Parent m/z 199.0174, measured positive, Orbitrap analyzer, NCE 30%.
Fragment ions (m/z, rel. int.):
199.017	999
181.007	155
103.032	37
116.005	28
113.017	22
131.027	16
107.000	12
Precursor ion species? [M+H]+
Neutral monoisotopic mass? 198.0099
Candidate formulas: C7H6N2O3S (+1.1 ppm), C5H8F2N2S2 (+2.2 ppm), C6H8ClFO4 (+3.1 ppm), C7H4ClFN4 (-3.7 ppm), C5H8FO5P (+4.0 ppm); 7 CHNOPSFCl formulas within 5 ppm
Formula: C7H6N2O3S
Predicted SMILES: O=C(O)c1cnc2n(c1=O)CCS2
